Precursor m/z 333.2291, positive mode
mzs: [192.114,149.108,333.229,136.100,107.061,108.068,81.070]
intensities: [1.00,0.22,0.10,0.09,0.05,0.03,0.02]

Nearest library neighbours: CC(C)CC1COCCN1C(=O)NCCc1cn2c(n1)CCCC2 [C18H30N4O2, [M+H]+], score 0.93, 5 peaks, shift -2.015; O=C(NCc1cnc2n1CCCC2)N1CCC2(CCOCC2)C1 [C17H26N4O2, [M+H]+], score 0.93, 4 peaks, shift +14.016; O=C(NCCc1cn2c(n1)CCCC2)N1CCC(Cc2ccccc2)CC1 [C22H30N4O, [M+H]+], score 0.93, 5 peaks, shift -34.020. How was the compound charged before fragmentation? [M+H]+. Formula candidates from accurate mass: C18H28N4O2 (+1.8 ppm), C17H32O6 (+5.8 ppm), C11H25FN10O (+6.4 ppm), C15H29F5N2 (-9.8 ppm); 16 CHNOPSFCl formulas within 10 ppm. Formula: C18H28N4O2. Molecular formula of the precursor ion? C18H29N4O2+. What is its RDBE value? 7. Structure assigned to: N-(2-{5H,6H,7H,8H-imidazo[1,2-a]pyridin-2-yl}ethyl)-6-oxa-9-azaspiro[4.5]decane-9-carboxamide. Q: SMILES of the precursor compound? O=C(NCCc1cn2c(n1)CCCC2)N1CCOC2(CCCC2)C1. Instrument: Bruker timsTOF Pro 2. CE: stepped 20/40/60 eV. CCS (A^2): 186.1.
